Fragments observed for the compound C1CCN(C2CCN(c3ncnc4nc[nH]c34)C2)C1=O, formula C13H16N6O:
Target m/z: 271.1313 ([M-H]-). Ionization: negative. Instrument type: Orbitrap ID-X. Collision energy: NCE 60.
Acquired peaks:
41.998: 25 <CNO->
84.045: 100 <C4H6NO->
92.025: 11
117.021: 5 <C5HN4->
118.028: 3 <C5H2N4->
119.036: 3 <C5H3N4->
134.047: 16 <C5H4N5->
144.032: 3 <C6H2N5->
158.047: 2 <C7H4N5->
159.068: 4 <C8H7N4->
160.063: 4 <C7H6N5->
171.055: 3 <C8H5N5->
184.063: 8 <C9H6N5->
186.079: 75 <C9H8N5->
